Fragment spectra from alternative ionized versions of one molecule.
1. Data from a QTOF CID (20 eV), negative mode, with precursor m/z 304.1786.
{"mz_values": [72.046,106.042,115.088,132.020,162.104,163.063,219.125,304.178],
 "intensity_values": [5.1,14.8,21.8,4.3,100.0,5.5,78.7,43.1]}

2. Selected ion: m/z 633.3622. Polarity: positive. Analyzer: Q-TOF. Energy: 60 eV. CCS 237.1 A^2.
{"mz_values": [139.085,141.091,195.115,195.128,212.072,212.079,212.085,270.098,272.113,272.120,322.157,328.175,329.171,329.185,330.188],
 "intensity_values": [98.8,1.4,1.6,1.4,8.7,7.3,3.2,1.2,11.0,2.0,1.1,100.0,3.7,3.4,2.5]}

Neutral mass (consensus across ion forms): 305.1859 from 304.1786 as [M-H]-, 305.1865 from 633.3622 as [2M+Na]+
Q: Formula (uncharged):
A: C15H23N5O2
Q: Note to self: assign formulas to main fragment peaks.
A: from the [2M+Na]+ precursor, 328.175 C15H23N5NaO2+, 272.113 C11H15N5NaO2+, 212.079 C10H11N3NaO+, 139.085 C5H12N2NaO+
Q: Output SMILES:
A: N#Cc1cc(NC(=O)N(C)CCC(=O)NC)n(C(C)(C)C)c1
Q: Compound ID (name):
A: 3-{[(1-tert-butyl-4-cyano-1H-pyrrol-2-yl)carbamoyl](methyl)amino}-N-methylpropanamide
